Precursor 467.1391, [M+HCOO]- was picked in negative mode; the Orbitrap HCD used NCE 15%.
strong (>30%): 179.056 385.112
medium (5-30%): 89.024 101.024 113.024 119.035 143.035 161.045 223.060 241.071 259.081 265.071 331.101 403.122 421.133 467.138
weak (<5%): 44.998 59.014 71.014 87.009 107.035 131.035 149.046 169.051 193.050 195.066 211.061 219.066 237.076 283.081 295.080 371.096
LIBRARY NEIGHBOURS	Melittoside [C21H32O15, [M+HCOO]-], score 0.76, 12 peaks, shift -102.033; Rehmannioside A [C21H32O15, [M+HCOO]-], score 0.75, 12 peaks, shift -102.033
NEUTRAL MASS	422.1424
CANDIDATE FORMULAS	C14H23F5N4O3S (-0.5 ppm), C19H23FN4O4S (-3.6 ppm), C17H26O12 (-3.6 ppm); 103 CHNOPSFCl formulas within 5 ppm
FORMULA	C17H26O12
FRAGMENTS	403.122 C17H23O11-; 385.112 C17H21O10-; 223.060 C11H11O5-; 179.056 C6H11O6-; 89.024 C3H5O3-
DIAGNOSTIC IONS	113.024 = hexuronic-acid or hexose ring fragment
CLASS	Prenol lipids / Terpene glycosides
NP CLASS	Terpenoids / Monoterpenoids / Iridoids monoterpenoids
SMILES	COC(=O)C1=COC(OC2OC(CO)C(O)C(O)C2O)C2C1(O)CC(O)C2(C)O
NAME	Lamiide
